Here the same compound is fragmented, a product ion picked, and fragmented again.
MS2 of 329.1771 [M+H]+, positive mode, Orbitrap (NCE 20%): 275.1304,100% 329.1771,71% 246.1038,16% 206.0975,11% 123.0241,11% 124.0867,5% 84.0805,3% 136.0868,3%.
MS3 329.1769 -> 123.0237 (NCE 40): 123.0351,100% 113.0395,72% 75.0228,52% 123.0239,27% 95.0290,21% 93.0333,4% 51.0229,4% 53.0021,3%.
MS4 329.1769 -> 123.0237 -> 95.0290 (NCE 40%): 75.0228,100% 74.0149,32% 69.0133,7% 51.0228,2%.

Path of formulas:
C18H22FN4O+ -(C11H18N4)-> C7H4FO+ -(CO)-> C6H4F+
Formula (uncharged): C18H21FN4O
Inferred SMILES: O=C(c1ccccc1F)N1CCCCC1c1nncn1CC1CC1
What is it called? 2-[4-(CYCLOPROPYLMETHYL)-4H-1,2,4-TRIAZOL-3-YL]-1-(2-FLUOROBENZOYL)PIPERIDINE
